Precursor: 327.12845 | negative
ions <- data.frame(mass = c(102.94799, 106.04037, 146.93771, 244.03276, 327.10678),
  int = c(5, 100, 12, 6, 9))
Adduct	[M-H]-
Neutral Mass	328.1358
Formula	C17H20N4OS
Fragments	106.04037 C5H4N3-
Smiles	O=C(NCCn1ccn2nccc12)C1(c2cccs2)CCCC1
Instrument	Orbitrap ID-X
Collision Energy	NCE 30
